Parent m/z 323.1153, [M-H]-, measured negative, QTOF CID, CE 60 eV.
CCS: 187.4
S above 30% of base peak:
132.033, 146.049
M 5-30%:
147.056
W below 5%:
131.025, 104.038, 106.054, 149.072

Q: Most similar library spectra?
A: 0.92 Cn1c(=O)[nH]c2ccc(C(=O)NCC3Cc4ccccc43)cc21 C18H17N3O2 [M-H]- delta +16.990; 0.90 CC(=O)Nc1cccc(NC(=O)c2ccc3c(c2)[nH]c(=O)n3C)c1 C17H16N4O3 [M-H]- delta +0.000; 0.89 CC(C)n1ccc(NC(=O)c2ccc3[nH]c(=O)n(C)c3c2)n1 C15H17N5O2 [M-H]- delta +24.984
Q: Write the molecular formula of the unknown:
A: C17H16N4O3
Q: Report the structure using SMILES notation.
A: c12cc(C(=O)Nc3ccc(NC(C)=O)cc3)ccc1n(C)c(=O)[nH]2
